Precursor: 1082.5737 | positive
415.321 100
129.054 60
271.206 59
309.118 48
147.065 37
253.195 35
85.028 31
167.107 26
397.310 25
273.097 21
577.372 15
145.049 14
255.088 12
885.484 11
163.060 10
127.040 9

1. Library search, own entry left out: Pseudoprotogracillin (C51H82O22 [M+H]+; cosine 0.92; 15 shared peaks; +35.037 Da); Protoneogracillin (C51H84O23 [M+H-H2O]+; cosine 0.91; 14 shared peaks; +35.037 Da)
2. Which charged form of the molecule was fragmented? [M+NH4]+
3. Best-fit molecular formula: C51H84O23
4. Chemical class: Steroidal glycosides
5. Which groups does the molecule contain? alcohol, glycoside, steroid-type tetracycle
6. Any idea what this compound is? Protodeltonin
7. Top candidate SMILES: CC(CCC1(O)OC2CC3C4CC=C5CC(OC6OC(CO)C(OC7OC(CO)C(O)C(O)C7O)C(O)C6OC6OC(C)C(O)C(O)C6O)CCC5(C)C4CCC3(C)C2C1C)COC1OC(CO)C(O)C(O)C1O
8. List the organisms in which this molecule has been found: Balanites aegyptiaca, Trigonella foenum-graecum, Dioscorea sinoparviflora, Dioscorea saxatilis and others
9. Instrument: Orbitrap ID-X
10. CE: NCE 20
